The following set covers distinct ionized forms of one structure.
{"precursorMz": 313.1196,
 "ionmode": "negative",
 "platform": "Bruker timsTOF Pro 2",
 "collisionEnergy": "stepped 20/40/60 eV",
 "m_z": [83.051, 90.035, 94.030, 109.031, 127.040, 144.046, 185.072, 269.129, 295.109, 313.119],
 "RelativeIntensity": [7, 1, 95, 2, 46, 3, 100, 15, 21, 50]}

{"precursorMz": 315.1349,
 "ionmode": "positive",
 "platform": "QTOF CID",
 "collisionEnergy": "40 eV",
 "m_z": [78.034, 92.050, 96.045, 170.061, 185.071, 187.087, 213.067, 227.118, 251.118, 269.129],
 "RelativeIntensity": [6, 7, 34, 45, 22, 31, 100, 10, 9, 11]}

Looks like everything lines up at 314.1269 from 313.1196 as [M-H]-, 314.1276 from 315.1349 as [M+H]+ neutral.
Assigned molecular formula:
C17H18N2O4
Identify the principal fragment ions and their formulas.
from the [M+H]+ precursor, 213.067 C12H9N2O2+, 187.087 C11H11N2O+, 185.071 C11H9N2O+, 170.061 C11H8NO+, 96.045 C5H6NO+
Structural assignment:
CC(C)(CC(=O)Nc1cccc(Oc2ccccn2)c1)C(=O)O
